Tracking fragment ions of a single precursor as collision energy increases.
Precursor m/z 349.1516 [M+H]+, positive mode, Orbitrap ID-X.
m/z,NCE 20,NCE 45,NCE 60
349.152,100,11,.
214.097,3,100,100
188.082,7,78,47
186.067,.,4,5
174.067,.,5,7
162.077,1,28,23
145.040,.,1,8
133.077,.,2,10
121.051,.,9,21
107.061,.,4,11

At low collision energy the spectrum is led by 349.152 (C17H17N8O+); at high energy, 214.097 (C12H12N3O+) takes over.
Question: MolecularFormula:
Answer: C17H16N8O
Question: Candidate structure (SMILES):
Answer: c1coc(-c2ccc(N3CCN(c4ccc5nncn5n4)CC3)nn2)c1
